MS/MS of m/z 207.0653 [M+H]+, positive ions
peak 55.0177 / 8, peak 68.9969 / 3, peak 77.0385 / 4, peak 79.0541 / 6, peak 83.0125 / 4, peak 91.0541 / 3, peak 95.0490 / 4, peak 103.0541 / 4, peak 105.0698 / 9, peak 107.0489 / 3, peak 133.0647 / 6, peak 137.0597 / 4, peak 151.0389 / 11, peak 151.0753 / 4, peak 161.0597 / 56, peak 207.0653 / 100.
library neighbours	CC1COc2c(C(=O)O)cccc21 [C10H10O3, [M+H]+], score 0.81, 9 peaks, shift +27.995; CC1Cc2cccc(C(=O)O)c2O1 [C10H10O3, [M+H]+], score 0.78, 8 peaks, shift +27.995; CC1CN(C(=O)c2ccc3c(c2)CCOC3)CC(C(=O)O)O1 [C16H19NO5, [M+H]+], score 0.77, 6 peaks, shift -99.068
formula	C11H10O4
smiles	Cc1cc(O)cc2c(=O)oc(CO)cc12
instrument	Orbitrap ID-X, MSn scans merged into one pseudo-MS2
collision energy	merged NCE 20/40/45/60
